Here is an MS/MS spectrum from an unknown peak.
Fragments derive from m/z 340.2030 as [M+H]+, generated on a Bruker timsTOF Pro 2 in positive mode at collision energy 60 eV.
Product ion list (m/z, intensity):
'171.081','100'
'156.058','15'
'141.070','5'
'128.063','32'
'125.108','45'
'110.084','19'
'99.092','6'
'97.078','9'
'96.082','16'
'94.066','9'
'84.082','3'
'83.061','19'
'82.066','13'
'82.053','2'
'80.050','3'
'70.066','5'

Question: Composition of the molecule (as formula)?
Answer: C20H25N3O2
Question: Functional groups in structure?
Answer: amide; methoxy; tertiary amine; benzene ring; piperazine
Question: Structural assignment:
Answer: c1ccc(CC(=O)NCC2CN3CCN2CC3)c2cc(OC)ccc12
